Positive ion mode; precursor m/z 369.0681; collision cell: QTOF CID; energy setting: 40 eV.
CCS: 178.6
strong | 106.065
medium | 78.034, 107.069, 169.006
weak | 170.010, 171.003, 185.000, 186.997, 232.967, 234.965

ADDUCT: [M+H]+
FORMULA: C16H17ClN2O4S
SMILES: CC(c1ccccn1)N(C)S(=O)(=O)c1cc2c(cc1Cl)OCCO2
NAME: 7-chloro-N-methyl-N-[1-(pyridin-2-yl)ethyl]-2,3-dihydro-1,4-benzodioxine-6-sulfonamide
